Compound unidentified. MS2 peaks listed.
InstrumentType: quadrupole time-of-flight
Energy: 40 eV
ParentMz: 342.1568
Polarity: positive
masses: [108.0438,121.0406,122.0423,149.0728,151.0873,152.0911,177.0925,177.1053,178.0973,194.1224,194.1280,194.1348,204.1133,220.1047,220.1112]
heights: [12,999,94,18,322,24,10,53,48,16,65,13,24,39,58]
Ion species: [M+H]+
State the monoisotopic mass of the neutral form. 341.1488
Precursor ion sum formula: C17H20N5O3+
What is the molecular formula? C17H19N5O3
Compute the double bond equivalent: 11
Substructure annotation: amide, methoxy, aniline nitrogen, pyridine, piperazine
What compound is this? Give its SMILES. N1(C(=O)C(=O)Nc2cccnc2)CCN(c2cc(OC)ccn2)CC1
